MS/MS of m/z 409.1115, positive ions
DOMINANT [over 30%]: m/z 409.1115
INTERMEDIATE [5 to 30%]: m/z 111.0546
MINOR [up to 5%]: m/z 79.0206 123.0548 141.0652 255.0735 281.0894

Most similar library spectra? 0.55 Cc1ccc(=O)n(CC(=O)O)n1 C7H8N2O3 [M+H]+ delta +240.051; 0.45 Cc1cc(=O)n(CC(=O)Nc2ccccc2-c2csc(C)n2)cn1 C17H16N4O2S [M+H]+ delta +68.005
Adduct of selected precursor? [M+H]+
Possible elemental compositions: C17H26Cl2N2O3S (+0.3 ppm), C18H15F3N4O4 (-0.8 ppm), C11H21FN2O13 (+3.6 ppm), C13H25Cl2F2N4O2P (-4.4 ppm); 109 CHNOPSFCl formulas within 5 ppm
Deduce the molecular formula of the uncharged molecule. C18H15F3N4O4
Structure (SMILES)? O=C1C=CN(c2c(F)cc(N3CC(CNc4ccon4)OC3=O)c(F)c2F)CC1
Can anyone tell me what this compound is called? Contezolid
Which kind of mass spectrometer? Orbitrap ID-X
Which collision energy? NCE 20%
